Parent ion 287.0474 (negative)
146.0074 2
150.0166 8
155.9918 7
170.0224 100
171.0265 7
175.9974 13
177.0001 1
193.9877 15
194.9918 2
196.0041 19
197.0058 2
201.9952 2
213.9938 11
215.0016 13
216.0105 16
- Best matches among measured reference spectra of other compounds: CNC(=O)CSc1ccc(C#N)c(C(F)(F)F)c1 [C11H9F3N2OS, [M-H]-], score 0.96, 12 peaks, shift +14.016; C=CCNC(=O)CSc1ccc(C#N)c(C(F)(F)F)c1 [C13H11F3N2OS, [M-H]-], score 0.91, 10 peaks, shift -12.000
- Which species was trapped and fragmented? [M-H]-
- Theoretical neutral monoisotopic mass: 288.0544
- Formulas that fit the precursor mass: C12H11F3N2OS (+0.9 ppm), C9H13ClN6OS (-4.6 ppm), C14H12ClF3O (+6.2 ppm); 55 CHNOPSFCl formulas within 10 ppm
- What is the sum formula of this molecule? C12H11F3N2OS
- Major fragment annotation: 216.0105 C9H5F3NS-; 196.0041 C9H4F2NS-; 170.0224 C8H3F3N-
- Which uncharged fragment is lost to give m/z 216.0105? C3H5NO
- Structure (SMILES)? C(=O)(CSc1ccc(C#N)c(C(F)(F)F)c1)NCC
- Instrument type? Bruker timsTOF Pro 2
- Collision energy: 40 eV
- CCS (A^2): 158.9
